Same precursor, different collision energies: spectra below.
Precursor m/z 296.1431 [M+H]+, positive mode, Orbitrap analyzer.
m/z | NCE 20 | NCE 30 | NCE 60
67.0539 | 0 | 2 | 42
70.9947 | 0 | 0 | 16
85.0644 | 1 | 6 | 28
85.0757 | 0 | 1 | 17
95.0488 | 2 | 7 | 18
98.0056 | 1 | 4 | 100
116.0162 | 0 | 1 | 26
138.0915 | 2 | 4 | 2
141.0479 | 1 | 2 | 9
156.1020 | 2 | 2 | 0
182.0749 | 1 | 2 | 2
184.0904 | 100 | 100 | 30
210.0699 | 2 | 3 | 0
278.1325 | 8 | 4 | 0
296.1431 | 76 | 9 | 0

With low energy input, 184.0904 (C8H14N3S+) is the prominent product ion; with high energy input, 98.0056 (C4H4NS+) is.
1. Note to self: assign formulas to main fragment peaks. 184.0904 C8H14N3S+; 98.0056 C4H4NS+; 95.0488 C6H7O+; 85.0757 C4H9N2+; 85.0644 C5H9O+; 67.0539 C5H7+
2. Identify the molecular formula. C14H21N3O2S
3. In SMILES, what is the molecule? O=C(N1CCN(Cc2cscn2)CC1)C1(O)CCCC1
